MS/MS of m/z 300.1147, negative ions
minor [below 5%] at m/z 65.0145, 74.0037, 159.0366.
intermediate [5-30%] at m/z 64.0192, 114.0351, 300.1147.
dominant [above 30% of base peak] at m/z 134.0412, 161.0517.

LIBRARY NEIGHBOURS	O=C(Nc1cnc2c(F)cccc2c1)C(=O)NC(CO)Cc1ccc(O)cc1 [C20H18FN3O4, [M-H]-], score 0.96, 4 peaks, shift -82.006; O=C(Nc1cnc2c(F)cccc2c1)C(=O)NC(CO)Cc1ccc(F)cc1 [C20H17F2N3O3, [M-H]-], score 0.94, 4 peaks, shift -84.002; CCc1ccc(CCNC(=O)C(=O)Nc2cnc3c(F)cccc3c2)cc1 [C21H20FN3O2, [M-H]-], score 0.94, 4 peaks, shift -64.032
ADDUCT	[M-H]-
CANDIDATE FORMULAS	C11H17ClFN7 (+0.6 ppm), C16H16FN3O2 (-2.3 ppm), C7H18F2N7O2P (-2.6 ppm), C18H20ClNO (-4.5 ppm); 18 CHNOPSFCl formulas within 5 ppm
FORMULA	C16H16FN3O2
FRAGMENTS	161.0517 C9H6FN2-; 64.0192 C4H2N-
RDBE	10
GROUPS	amide; lactam; benzene ring; pyridine; aryl fluoride
SMILES	CC(C(=O)Nc1cnc2c(F)cccc2c1)C1CCC(=O)N1
INSTRUMENT	Orbitrap ID-X, MSn scans merged into one pseudo-MS2
COLLISION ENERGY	stepped or merged NCE 20/30/40/60
